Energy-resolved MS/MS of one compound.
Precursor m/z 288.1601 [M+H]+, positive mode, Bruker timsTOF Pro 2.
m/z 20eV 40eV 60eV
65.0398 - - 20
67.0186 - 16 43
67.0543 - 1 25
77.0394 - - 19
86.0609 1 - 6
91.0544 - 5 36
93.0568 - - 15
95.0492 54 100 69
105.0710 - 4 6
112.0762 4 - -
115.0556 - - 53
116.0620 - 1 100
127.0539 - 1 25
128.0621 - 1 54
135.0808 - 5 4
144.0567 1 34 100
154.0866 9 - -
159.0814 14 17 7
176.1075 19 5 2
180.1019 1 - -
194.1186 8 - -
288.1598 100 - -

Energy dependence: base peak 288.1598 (C17H22NO3+) at low CE -> 116.0620 (C9H8+) at high CE.
fragments	176.1075 C11H14NO+, 159.0814 C11H11O+, 144.0567 C10H8O+, 128.0621 C10H8+, 127.0539 C10H7+, 116.0620 C9H8+, 115.0556 C9H7+, 95.0492 C6H7O+
formula	C17H21NO3
smiles	COc1cccc(C2CC(O)CN2C(=O)C=C2CCC2)c1
name	2-cyclobutylidene-1-[4-hydroxy-2-(3-methoxyphenyl)pyrrolidin-1-yl]ethan-1-one
